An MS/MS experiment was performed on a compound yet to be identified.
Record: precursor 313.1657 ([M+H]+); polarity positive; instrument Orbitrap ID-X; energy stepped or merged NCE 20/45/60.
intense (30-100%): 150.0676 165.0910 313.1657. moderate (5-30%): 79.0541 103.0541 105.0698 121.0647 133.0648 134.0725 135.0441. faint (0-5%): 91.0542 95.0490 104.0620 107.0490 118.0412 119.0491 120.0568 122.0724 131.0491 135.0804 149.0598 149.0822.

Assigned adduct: [M+H]+. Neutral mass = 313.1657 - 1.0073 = 312.1584 Da.
5 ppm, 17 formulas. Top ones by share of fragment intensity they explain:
C17H20N4O2 -0.6 ppm, 100%
C8H22FN8O2P -1.0 ppm, 77%
C10H20N10S -2.8 ppm, 77%
C16H24O6 +3.6 ppm, 99%
C14H21FN4O3 -4.3 ppm, 100%
Tie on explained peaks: C17H20N4O2 vs C14H21FN4O3. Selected C17H20N4O2 at -0.6 ppm, RDBE 10.
Main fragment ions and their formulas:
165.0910 C10H13O2+, loss of C7H8N4
150.0676 C9H10O2+, loss of C8H11N4
134.0725 C9H10O+, loss of C8H11N4O
133.0648 C9H9O+, loss of C8H12N4O
105.0698 C8H9+, loss of C9H12N4O2
Everything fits COc1ccc(CCNc2nccn3nc(C)cc23)cc1OC, a C17H20N4O2 molecule.
